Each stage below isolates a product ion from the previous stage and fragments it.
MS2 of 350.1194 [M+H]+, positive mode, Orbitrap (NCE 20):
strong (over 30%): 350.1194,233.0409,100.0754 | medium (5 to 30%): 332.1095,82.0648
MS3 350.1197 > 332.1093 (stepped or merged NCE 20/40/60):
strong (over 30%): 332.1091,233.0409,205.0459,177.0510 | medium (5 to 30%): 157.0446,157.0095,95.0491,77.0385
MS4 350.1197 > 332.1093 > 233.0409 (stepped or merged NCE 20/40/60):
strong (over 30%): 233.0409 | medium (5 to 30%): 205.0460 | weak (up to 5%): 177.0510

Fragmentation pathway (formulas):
C18H18F2NO4+ -(H2O)-> C18H16F2NO3+ -(C5H9NO)-> C13H7F2O2+
So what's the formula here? C18H17F2NO4
Q: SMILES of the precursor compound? C1C(O)CC(CO)N1C(=O)c1cc(F)c(Oc2ccccc2)c(F)c1
